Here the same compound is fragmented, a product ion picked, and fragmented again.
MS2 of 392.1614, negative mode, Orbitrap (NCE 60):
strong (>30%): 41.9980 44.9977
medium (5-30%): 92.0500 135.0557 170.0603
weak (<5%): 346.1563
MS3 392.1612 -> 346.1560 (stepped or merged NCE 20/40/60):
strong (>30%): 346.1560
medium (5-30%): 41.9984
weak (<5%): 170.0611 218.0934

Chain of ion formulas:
C22H22N3O4- -(CH2O2)-> C21H20N3O2-
Adduct: [M+HCOO]-
Formula: C21H21N3O2
Smiles: Cc1ccc(C(=O)NCCCNC(=O)c2cccc3ccccc23)cn1
